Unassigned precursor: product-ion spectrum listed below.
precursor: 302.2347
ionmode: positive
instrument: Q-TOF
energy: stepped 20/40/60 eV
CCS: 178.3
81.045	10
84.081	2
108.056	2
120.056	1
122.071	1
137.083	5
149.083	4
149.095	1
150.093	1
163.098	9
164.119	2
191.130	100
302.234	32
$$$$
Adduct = [M+H]+
Formula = C17H27N5
Smiles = CNc1cc(N2CCCC2CNCC2CC=CCC2)ncn1
